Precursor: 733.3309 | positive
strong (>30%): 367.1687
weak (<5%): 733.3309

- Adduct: [2M+H]+
- Molecular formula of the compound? C18H26N2O4S
- Instrument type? Bruker timsTOF Pro 2
- Which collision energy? 20 eV
- CCS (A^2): 261.9
